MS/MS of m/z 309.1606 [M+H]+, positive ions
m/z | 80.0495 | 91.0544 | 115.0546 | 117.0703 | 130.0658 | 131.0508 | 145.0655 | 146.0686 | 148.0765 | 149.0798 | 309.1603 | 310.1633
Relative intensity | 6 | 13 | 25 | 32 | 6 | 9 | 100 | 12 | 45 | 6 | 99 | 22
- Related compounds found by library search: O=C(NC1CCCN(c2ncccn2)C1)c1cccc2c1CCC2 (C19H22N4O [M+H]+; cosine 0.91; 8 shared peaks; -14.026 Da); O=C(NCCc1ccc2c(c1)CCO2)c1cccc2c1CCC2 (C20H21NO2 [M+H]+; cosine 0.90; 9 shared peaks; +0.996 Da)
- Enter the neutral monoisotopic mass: 308.1525
- What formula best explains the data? C19H20N2O2
- What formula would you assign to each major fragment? 148.0765 C9H10NO+; 145.0655 C10H9O+; 117.0703 C9H9+
- Identify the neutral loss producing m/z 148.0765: C10H11NO
- Notable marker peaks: 91.0544 = benzyl/tropylium
- Which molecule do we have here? N-[(2R,3S)-2-(pyridin-3-yl)oxolan-3-yl]-2,3-dihydro-1H-indene-5-carboxamide
- Enter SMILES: O=C(NC1CCOC1c1cccnc1)c1ccc2c(c1)CCC2
- Instrument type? Bruker timsTOF Pro 2
- Energy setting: 20/40/60 eV combined
- CCS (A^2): 182.6
